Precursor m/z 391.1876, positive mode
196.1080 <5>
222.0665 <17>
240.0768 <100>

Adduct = [M+H]+
Neutral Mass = 390.1804
Candidate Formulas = C21H22N6O2 (-0.3 ppm), C19H31ClO6 (-1.5 ppm), C16H25F3N6S (-2.6 ppm), C17H31Cl2F3N2 (-3.4 ppm), C15H32F2N2O3S2 (-4.9 ppm); 57 CHNOPSFCl formulas within 5 ppm
Formula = C21H22N6O2
Fragments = 222.0665 C13H8N3O+; 196.1080 C9H14N3O2+
Groups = amide, urea, benzene ring, piperidine, pyrazole, pyrimidine
Smiles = O=C(c1cnn2c(-c3ccccc3)ccnc12)N1CCC(N2CCNC2=O)CC1
Instrument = Orbitrap ID-X
Collision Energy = NCE 30%
